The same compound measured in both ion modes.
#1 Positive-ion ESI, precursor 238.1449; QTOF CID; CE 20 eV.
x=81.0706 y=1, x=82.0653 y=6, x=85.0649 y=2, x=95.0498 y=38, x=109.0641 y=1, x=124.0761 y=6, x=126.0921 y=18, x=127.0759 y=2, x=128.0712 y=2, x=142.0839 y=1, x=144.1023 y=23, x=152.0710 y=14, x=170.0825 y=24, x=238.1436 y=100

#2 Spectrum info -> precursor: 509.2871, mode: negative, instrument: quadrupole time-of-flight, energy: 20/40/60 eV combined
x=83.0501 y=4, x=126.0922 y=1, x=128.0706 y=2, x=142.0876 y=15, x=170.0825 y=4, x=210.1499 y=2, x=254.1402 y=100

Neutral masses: 255.1482 from 238.1449 as [M+H-H2O]+; 255.1472 from 509.2871 as [2M-H]-.
From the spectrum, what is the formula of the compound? C13H21NO4. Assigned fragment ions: from the [M+H-H2O]+ precursor, 170.0825 C8H12NO3+, 152.0710 C8H10NO2+, 144.1023 C7H14NO2+, 126.0921 C7H12NO+, 95.0498 C6H7O+. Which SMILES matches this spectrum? O=C(O)CC1CCN(C(=O)C2(O)CCCC2)CC1.
